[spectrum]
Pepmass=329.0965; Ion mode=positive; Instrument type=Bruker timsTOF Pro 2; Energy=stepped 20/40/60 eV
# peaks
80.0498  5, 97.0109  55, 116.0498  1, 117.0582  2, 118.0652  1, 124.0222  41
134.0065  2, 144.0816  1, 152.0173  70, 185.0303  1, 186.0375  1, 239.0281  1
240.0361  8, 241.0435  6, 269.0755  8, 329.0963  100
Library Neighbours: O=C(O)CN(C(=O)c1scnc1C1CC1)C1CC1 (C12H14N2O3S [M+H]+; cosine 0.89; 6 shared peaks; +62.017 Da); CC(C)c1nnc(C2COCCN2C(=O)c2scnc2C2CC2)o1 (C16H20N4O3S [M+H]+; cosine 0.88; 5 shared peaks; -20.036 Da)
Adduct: [M+H]+
Candidate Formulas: C8H16F4N2O7 (-0.4 ppm), C14H15ClF2N4O (-3.1 ppm), C17H16N2O3S (+3.2 ppm), C19H14F2O3 (-5.7 ppm); 79 CHNOPSFCl formulas within 10 ppm
Formula: C17H16N2O3S
Fragments: 269.0755 C15H13N2OS+; 152.0173 C7H6NOS+; 124.0222 C6H6NS+
Name: methyl 1-(4-cyclopropyl-1,3-thiazole-5-carbonyl)-2,3-dihydro-1H-indole-3-carboxylate
Smiles: COC(=O)C1CN(C(=O)c2scnc2C2CC2)c2ccccc21
